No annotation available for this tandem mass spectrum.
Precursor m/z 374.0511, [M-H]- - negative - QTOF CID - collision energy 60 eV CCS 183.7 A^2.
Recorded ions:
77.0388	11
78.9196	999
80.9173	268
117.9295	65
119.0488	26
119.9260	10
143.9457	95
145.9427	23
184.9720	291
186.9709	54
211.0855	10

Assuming [M-H]-, what neutral mass results? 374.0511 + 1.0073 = 375.0584 Da.
The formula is C17H18BrN3O2 (+0.4 ppm, RDBE 10).
Product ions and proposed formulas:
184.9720 C6H6BrN2-, loss of C11H11NO2
78.9196 Br-, loss of C17H17N3O2; bromide
Structural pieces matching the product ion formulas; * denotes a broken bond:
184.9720 *c1[nH]nc(C2CC2)c1Br
The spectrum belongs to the C17H18BrN3O2 compound O=C(c1[nH]nc(C2CC2)c1Br)N1CCOC(c2ccccc2)C1.
